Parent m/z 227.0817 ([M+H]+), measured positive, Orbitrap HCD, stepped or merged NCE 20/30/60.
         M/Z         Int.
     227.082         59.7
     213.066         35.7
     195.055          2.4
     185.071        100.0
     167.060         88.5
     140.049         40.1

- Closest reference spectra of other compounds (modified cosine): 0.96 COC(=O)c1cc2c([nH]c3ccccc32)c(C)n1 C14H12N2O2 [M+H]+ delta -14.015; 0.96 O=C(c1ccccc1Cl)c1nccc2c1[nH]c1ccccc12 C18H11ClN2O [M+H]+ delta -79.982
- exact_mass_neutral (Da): 226.0742
- Formula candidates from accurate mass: C5H12ClFN6O (-0.4 ppm), C13H10N2O2 (+0.9 ppm), C7H16Cl2N4 (-3.4 ppm); 8 CHNOPSFCl formulas within 5 ppm
- what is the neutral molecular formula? C13H10N2O2
- What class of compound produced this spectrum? Harmala alkaloids
- Natural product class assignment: Alkaloids; Tryptophan alkaloids
- Predicted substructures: ester, methoxy, benzene ring, pyridine, indole
- Structure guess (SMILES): COC(=O)c1nccc2c1[nH]c1ccccc12
- Name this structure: Methyl 9H-pyrido(3,4-b)indole-1-carboxylate
